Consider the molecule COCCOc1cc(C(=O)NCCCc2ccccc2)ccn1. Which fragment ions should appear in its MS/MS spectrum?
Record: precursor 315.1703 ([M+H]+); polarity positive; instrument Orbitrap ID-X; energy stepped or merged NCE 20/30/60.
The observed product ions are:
#MZ	rel_int	assignment
56.0491	2	C3H6N+
59.0489	38	C3H7O+
70.0284	2	C3H4NO+
91.0538	23	C7H7+
94.0283	15	C5H4NO+
94.0648	2	C6H8N+
96.0439	4	C5H6NO+
121.0518	2	C7H7NO+
122.0232	32	C6H4NO2+
135.0674	2	C8H9NO+
139.0498	3	C6H7N2O2+
257.1282	100	C15H17N2O2+
283.1442	17	C17H19N2O2+
315.1699	44	C18H23N2O3+
